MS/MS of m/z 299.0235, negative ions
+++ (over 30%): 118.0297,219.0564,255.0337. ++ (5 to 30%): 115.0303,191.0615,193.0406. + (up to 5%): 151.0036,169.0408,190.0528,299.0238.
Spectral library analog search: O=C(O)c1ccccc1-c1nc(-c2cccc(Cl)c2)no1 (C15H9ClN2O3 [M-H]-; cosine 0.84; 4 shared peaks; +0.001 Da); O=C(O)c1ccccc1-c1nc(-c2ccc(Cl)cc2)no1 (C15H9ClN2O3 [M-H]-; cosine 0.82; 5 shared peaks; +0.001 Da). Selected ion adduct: [M-H]-. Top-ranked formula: C15H9ClN2O3. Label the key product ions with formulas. 255.0337 C14H8ClN2O-; 219.0564 C14H7N2O-; 191.0615 C13H7N2-; 115.0303 C7H3N2-. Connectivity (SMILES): O=C(O)c1ccccc1-c1nc(-c2ccccc2Cl)no1. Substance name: 2-[3-(2-chlorophenyl)-1,2,4-oxadiazol-5-yl]benzoic acid. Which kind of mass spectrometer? Bruker timsTOF Pro 2. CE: 20/40/60 eV combined. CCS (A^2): 171.2.
